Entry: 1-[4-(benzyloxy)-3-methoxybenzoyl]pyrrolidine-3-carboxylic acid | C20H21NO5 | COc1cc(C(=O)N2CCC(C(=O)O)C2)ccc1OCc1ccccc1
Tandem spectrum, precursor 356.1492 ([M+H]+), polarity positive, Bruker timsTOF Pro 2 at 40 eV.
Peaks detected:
91.055 100 C7H7+
98.061 8 C5H8NO+
116.071 10 C5H10NO2+
121.029 6 C7H5O2+
122.037 41 C7H6O2+
149.024 20 C8H5O3+
150.032 7
241.087 5 C15H13O3+
CCS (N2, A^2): 189.1
